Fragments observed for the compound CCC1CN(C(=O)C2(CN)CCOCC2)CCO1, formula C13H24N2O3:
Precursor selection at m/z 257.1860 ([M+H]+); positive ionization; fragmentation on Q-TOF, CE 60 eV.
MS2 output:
{"moz": [67.0572, 69.0714, 72.0816, 74.0613, 77.0401, 79.0552, 80.0505, 81.0586, 84.0819, 85.0659, 94.0668, 96.0817, 97.0655, 98.0968, 99.0695, 116.1079], "ab": [4, 3, 8, 34, 33, 28, 17, 8, 3, 13, 4, 5, 23, 25, 3, 100], "ann": ["", "C5H9+", "C4H10N+", "C3H8NO+", "C6H5+", "C6H7+", "C5H6N+", "C5H7N+", "C5H10N+", "C5H9O+", "C6H8N+", "C6H10N+", "C6H9O+", "C6H12N+", "C5H9NO+", "C6H14NO+"]}
